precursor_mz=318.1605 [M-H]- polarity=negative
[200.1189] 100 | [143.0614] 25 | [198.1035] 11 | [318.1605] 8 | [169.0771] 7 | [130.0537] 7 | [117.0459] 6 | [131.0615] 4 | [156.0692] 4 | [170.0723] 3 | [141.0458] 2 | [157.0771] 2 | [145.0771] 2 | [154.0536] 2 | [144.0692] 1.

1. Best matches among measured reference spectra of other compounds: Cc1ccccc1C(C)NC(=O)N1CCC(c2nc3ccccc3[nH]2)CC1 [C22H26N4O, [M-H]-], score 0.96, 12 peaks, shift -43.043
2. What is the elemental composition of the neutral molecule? C20H21N3O
3. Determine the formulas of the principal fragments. 200.1189 C12H14N3-, 198.1035 C12H12N3-, 169.0771 C11H9N2-, 143.0614 C9H7N2-, 130.0537 C8H6N2-
4. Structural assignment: c1cccc2[nH]c(C3CCN(C(=O)Cc4ccccc4)CC3)nc12
5. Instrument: Orbitrap ID-X, MSn scans merged into one pseudo-MS2
6. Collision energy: NCE 20/30/40/60 merged
